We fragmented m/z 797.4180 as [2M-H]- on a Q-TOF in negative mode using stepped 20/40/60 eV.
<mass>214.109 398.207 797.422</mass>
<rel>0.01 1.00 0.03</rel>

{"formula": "C18H25N9O2", "rdbe": "11", "smiles": "n1cnc2c(ncn2CC2(CO)CCOCC2)c1N1CCCC(c2nnn[nH]2)C1"}
